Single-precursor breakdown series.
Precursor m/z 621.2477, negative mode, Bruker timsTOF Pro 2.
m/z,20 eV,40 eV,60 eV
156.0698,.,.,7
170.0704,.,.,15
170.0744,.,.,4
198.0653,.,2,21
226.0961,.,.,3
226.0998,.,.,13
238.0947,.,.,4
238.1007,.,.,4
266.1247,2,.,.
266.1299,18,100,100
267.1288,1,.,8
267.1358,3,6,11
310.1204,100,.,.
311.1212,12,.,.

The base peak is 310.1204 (C17H16N3O3-) when the collision energy is low and 266.1299 (C16H16N3O-) when it is high.
Adduct	[2M-H]-
Fragments	310.1204 C17H16N3O3-; 266.1299 C16H16N3O-; 226.0998 C13H12N3O-; 198.0653 C11H8N3O-
Formula	C17H17N3O3
Smiles	O=C(O)c1ccn(-c2cccc(CNC(=O)C3CC34CC4)c2)n1
